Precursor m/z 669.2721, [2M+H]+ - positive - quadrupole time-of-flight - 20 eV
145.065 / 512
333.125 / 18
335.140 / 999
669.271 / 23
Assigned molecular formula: C20H18N2O3. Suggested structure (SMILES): Cc1c(CNC(=O)C2CC(=O)Nc3ccccc32)oc2ccccc12. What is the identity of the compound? N-[(3-methyl-1-benzofuran-2-yl)methyl]-2-oxo-1,2,3,4-tetrahydroquinoline-4-carboxamide.
